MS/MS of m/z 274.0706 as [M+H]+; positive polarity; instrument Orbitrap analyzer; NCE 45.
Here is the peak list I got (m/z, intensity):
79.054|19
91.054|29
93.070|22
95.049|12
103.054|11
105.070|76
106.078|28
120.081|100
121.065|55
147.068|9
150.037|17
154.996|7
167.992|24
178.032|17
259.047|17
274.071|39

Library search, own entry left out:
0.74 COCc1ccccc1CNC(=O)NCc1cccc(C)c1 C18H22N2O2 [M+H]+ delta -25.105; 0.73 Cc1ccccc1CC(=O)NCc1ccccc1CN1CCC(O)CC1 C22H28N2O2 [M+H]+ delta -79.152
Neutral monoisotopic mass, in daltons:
273.0624
Determine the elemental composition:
C15H12FNOS
Note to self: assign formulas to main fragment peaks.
167.992 C7H3FNOS+, 106.078 C8H10+, 105.070 C8H9+, 93.070 C7H9+, 91.054 C7H7+
What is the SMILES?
Cc1ccc(C)c(-n2sc3cc(F)ccc3c2=O)c1
